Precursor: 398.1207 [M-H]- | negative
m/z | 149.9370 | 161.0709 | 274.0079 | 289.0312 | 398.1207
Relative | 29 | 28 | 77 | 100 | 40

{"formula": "C17H25N3O4S2", "fragments": "289.0312 C10H13N2O4S2-", "smiles": "CCNS(=O)(=O)c1ccc(C(=O)N=S2(=O)CCCC3(CCCN3)C2)cc1", "instrument": "Orbitrap ID-X", "collision_energy": "NCE 30"}
